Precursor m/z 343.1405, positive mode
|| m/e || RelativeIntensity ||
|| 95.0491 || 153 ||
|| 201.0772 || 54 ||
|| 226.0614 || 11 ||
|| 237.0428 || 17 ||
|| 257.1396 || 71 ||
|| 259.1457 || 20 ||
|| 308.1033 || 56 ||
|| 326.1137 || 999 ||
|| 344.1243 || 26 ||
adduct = [M+NH4]+
candidate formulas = C17H15N3O4 (+1.3 ppm), C14H19ClF3NO2 (+3.2 ppm), C20H14F3N (-3.6 ppm), C12H16ClN7O2 (+3.9 ppm), C15H20FN3S2 (-4.9 ppm); 26 CHNOPSFCl formulas within 5 ppm
formula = C17H15N3O4
fragments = 326.1137 C17H16N3O4+, 308.1033 C17H14N3O3+, 95.0491 C6H7O+
groups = carboxylic acid; amide; benzene ring; furan; pyrazole
smiles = Cc1ccc(CC(=O)Nc2cccc(-n3ccc(C(=O)O)n3)c2)o1
instrument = Orbitrap ID-X
collision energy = NCE 20
